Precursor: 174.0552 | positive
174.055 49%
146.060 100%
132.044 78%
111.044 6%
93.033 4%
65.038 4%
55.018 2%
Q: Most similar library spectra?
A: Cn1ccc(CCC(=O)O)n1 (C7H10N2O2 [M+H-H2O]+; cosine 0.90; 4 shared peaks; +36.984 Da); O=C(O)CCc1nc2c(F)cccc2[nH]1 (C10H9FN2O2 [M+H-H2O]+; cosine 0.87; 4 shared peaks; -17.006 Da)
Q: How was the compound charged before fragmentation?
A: [M+H-H2O]+
Q: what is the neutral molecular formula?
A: C10H9NO3
Q: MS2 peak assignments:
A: 146.060 C9H8NO+; 132.044 C8H6NO+
Q: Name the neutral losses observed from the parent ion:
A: CO (carbon monoxide) to 146.060
Q: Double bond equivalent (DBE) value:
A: 7
Q: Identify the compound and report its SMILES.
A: O=C(O)CCc1nc2ccccc2o1
Q: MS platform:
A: Orbitrap ID-X
Q: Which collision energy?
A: NCE 30
